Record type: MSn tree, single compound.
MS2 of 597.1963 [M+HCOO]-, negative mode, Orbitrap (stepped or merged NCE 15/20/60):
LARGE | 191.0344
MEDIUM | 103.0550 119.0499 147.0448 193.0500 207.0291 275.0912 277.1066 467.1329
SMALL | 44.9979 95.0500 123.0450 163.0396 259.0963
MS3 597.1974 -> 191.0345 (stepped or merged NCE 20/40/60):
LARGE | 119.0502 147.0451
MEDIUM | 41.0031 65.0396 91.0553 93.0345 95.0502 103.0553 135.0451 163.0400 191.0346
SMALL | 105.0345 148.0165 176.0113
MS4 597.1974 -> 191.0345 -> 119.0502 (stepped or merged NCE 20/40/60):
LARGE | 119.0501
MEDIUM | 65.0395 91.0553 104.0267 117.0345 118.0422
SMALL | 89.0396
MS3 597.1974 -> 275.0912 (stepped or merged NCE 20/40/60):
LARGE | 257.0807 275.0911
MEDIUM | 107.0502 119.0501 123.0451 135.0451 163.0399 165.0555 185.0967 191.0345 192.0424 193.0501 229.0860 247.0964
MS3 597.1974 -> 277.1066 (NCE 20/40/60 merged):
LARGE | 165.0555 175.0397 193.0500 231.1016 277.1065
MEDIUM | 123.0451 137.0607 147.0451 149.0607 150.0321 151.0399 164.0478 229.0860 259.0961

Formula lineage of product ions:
C31H33O12- -(C21H26O8)-> C10H7O4- -(C2O3)-> C8H7O-
C31H33O12- -(C16H18O7)-> C15H15O5-
C31H33O12- -(C16H16O7)-> C15H17O5-
FORMULA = C30H32O10
SMILES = CC(C)=CC(O)C12OC1C(=O)C1=C(C2=O)C2OC(C)C1C1C(C)OC=C3C(=O)C4(C(O)C=C(C)C)OC4C(=O)C321
